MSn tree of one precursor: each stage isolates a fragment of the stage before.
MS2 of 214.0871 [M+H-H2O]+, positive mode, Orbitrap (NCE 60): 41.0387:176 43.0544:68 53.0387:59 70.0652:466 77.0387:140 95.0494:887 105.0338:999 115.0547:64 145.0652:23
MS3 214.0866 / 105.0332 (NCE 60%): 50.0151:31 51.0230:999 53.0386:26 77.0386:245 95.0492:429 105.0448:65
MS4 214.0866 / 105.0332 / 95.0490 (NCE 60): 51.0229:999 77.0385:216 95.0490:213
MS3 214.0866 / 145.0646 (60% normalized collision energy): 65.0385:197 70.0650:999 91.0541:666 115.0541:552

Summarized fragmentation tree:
C13H12NO2+, minus C6H7NO gives C7H5O+
C13H12NO2+, minus C3H3NO gives C10H9O+
Formula: C13H13NO3
Smiles: O=C(c1ccccc1)N1CC2CC1(C(=O)O)C2
